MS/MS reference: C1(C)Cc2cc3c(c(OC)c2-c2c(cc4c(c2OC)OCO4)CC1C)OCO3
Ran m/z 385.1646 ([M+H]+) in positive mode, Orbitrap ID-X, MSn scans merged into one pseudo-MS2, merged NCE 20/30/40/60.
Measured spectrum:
**strong (> 30 %)** 385.164 [C22H25O6+], 285.076 [C16H13O5+], 227.070 [C14H11O3+]
**medium (5–30 %)** 315.086 [C17H15O6+], 257.081 [C15H13O4+], 355.154 [C21H23O5+], 184.052 [C12H8O2+], 242.057 [C14H10O4+], 128.062 [C10H8+], 199.075 [C13H11O2+], 255.065 [C15H11O4+], 212.047
